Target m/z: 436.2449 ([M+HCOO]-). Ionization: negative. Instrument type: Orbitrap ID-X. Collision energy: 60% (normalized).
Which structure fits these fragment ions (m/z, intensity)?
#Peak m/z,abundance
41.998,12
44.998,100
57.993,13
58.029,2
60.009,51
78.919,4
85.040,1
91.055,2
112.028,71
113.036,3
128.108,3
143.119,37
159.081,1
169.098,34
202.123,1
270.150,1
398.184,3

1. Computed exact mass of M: 391.2471
2. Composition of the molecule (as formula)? C21H33N3O4
3. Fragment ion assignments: 169.098 C8H13N2O2-; 143.119 C7H15N2O-; 112.028 C4H4N2O2-; 60.009 CH2NO2-; 57.993 CNO2-; 44.998 CHO2-; 41.998 CNO-
4. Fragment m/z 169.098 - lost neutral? C14H21NO4
5. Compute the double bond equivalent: 7
6. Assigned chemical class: Peptidomimetics / Hybrid peptides
7. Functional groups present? amide, benzene ring
8. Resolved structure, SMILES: C(Cc1ccccc1)CC(C(=O)NC(C(=O)NC)C(C)(C)C)C(C)N(O)C=O
